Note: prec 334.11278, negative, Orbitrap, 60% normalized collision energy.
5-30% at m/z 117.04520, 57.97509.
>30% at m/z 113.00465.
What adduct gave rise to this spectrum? [M-H]-
Neutral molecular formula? C18H17N5S
Rings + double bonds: 13
Write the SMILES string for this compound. Cc1ccccc1CNc1ccc(-c2nn3c(C)nnc3s2)cc1
